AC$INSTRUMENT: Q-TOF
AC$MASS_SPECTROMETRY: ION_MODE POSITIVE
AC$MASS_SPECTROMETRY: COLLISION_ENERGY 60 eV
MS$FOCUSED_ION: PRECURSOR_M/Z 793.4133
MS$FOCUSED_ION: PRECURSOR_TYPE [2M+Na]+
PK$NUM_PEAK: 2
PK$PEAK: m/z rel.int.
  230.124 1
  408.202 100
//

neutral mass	385.2114
formula	C20H27N5O3
smiles	CCOc1cccc(N2CCN(C(=O)CCc3c(C)nc(C)[nH]c3=O)CC2)n1
